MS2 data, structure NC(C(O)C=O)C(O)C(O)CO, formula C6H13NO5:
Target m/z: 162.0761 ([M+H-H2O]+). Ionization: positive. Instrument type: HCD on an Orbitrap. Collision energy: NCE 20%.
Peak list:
strong (>30%): 84.0440 [C4H6NO+] 72.0440 [C3H6NO+] 60.0441 [C2H6NO+]
medium (5-30%): 162.0760 [C6H12NO4+] 144.0653 [C6H10NO3+] 126.0546 [C6H8NO2+] 114.0547 [C5H8NO2+] 98.0596 [C5H8NO+] 85.0280 [C4H5O2+] 69.0332 [C4H5O+] 56.0492 [C3H6N+] 44.0493 [C2H6N+]
